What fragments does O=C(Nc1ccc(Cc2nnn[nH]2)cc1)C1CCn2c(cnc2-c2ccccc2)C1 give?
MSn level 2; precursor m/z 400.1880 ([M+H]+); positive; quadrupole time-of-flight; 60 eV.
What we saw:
S (>30%) | 197.108 [C13H13N2+]
M (5-30%) | 94.066 [C6H8N+] 106.066 [C7H8N+] 157.076 [C10H9N2+] 170.086 [C11H10N2+] 225.103 [C14H13N2O+]
W (<5%) | 77.039 [C6H5+] 104.050 [C7H6N+] 180.081 [C13H10N+] 183.092 [C12H11N2+]
Collision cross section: 192.8
